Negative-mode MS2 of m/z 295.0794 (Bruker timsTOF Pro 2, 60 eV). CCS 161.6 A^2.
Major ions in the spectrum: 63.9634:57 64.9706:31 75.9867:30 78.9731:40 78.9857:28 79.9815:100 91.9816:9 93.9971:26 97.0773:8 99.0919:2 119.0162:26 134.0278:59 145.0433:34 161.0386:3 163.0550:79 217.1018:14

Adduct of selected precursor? [M-H]-
Best-fit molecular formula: C10H20N2O4S2
Propose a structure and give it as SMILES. CC1(S(=O)(=O)NC2CCCN(S(C)(=O)=O)C2)CC1
